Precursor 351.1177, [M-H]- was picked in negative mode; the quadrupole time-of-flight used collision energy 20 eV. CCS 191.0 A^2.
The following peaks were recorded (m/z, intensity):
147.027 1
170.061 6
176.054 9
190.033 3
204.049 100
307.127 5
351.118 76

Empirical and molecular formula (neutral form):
C20H20N2O2S
Structural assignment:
Cc1ccc(-c2csc(=O)n2CC(=O)Nc2ccc(C)cc2C)cc1
